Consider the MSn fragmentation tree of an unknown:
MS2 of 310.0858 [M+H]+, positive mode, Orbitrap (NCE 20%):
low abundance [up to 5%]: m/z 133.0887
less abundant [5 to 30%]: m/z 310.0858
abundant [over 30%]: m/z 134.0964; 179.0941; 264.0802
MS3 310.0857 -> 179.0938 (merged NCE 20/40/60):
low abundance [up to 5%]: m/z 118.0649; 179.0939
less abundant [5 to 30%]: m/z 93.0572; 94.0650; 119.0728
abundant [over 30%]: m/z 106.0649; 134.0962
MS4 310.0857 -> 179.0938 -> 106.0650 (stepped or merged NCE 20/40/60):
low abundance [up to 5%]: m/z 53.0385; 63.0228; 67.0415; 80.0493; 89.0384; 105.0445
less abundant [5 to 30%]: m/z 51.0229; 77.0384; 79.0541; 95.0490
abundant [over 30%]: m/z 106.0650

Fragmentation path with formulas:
C13H16N3O4S+ -(C3H3N2O2S)-> C10H13NO2+
{"formula": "C13H15N3O4S", "smiles": "CC(C)(C(=O)O)c1ccc(NS(=O)(=O)c2cnc[nH]2)cc1"}
